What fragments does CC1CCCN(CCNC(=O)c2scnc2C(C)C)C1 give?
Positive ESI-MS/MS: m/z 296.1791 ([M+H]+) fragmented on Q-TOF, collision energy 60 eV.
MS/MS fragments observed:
98.006 29
99.027 100
109.011 17 C6H5S+
126.038 62 C6H8NS+
127.022 15
136.022 31 C7H6NS+
154.033 88 C7H8NOS+
197.075 13 C9H13N2OS+
CCS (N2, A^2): 172.6
